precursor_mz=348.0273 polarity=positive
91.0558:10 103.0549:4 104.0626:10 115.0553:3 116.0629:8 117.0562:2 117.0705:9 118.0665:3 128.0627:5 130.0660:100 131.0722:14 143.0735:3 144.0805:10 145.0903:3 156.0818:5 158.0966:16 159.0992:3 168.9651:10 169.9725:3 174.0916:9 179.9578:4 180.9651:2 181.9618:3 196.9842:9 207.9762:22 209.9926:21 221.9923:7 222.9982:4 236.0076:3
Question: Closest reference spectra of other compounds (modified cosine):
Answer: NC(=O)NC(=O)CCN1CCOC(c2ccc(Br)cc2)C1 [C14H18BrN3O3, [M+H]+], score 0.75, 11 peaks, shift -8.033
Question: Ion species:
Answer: [M+H]+
Question: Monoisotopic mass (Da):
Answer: 347.0191
Question: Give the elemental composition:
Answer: C13H18BrNO3S
Question: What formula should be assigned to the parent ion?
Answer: C13H19BrNO3S+
Question: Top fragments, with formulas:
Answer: 209.9926 C9H9BrN+, 207.9762 C9H7BrN+, 158.0966 C11H12N+, 130.0660 C9H8N+, 104.0626 C8H8+
Question: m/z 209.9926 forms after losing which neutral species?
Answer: C4H10O3S
Question: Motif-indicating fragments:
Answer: 91.0558 = benzyl/tropylium
Question: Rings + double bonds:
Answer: 5
Question: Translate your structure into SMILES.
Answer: CS(=O)(=O)CCN1CCOC(c2ccc(Br)cc2)C1
Question: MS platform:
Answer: Bruker timsTOF Pro 2
Question: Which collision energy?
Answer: 60 eV
Question: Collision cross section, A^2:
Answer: 174.1
